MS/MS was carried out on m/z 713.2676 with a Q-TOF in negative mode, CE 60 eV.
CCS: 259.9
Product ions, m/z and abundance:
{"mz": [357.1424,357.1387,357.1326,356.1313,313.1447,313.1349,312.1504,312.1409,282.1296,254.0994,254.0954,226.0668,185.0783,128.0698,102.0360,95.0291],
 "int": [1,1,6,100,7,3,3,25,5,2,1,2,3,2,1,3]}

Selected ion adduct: [2M-H]-. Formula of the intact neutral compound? C20H20FNO4. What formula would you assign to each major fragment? 312.1409 C19H19FNO2-; 282.1296 C18H17FNO-. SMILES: CC1CC(C(=O)NC(c2ccccc2)c2ccc(F)cc2)OC1C(=O)O.
